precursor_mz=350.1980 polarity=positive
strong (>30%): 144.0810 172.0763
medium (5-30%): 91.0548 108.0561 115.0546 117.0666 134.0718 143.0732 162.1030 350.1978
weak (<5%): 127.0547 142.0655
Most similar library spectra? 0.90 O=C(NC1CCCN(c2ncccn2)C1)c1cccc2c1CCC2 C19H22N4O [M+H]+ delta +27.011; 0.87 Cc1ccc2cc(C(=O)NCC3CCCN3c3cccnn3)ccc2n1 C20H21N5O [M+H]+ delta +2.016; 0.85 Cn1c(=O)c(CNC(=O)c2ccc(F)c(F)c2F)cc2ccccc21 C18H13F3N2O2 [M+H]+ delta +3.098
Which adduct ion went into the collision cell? [M+H]+
MolecularFormula: C20H23N5O
What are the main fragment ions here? 172.0763 C11H10NO+; 162.1030 C9H12N3+; 144.0810 C10H10N+; 143.0732 C10H9N+; 115.0546 C9H7+
Rings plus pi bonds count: 12
Which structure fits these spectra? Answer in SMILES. C1CN(c2ncccn2)CCC1NC(=O)c1cccc(N2CC=CC2)c1
Instrument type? Bruker timsTOF Pro 2
Which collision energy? 20/40/60 eV combined
CCS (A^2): 188.7
